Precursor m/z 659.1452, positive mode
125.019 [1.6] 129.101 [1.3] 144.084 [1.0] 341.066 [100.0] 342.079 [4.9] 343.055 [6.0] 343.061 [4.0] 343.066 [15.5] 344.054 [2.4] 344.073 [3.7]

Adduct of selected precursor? [2M+Na]+. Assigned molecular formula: C16H15ClN2O3. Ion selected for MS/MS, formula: C32H30Cl2N4NaO6+. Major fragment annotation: 341.066 C16H15ClN2NaO3+. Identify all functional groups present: amide; methoxy; benzene ring; aryl chloride. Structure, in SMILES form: COc1cc(C(=O)Nc2ccc(Cl)c(C(N)=O)c2)ccc1C. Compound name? N-(3-carbamoyl-4-chlorophenyl)-3-methoxy-4-methylbenzamide. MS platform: Bruker timsTOF Pro 2. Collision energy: 40 eV. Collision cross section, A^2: 245.2.
